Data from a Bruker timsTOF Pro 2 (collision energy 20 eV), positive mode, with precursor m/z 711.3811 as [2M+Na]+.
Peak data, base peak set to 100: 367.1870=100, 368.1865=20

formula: C17H24N6O2
